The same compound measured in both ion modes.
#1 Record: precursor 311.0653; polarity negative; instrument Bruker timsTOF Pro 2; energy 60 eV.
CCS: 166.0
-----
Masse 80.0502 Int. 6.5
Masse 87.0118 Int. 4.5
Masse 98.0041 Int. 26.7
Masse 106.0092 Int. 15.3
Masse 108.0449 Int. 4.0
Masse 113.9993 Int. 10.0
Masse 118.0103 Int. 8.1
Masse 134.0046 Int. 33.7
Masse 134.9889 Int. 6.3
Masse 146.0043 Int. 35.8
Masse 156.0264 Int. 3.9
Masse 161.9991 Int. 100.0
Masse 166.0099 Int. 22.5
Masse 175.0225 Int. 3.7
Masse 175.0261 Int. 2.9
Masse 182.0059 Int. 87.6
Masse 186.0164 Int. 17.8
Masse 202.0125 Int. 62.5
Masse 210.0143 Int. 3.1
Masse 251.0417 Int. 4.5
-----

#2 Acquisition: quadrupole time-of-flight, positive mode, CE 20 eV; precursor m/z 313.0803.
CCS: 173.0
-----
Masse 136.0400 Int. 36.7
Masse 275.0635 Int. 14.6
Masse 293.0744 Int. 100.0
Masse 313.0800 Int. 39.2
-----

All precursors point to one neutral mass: 312.0726 from 311.0653 as [M-H]-, 312.0730 from 313.0803 as [M+H]+.
Q: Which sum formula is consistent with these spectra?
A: C14H11F3N2O3
Q: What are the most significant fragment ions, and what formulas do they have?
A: from the [M+H]+ precursor, 293.0744 C14H11F2N2O3+
Q: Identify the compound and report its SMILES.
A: Cn1ccc(C(=O)Nc2cc(C(F)(F)F)ccc2O)cc1=O
Q: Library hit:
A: N-[2-hydroxy-5-(trifluoromethyl)phenyl]-1-methyl-2-oxo-1,2-dihydropyridine-4-carboxamide
